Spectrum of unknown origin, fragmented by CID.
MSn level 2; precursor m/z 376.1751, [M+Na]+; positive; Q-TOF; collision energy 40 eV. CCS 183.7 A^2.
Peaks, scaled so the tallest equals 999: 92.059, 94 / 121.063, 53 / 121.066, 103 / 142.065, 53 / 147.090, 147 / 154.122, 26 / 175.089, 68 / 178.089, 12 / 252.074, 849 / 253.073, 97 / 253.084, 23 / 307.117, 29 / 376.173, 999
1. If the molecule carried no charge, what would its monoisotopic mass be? 353.1852
2. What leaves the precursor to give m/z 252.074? C7H12N2
3. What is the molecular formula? C19H23N5O2
4. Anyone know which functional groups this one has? methoxy, nitrile, urea, benzene ring, piperidine, pyrazole
5. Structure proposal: COc1ccc(Cn2ccc(NC(=O)N3CCC(C)(C#N)CC3)n2)cc1
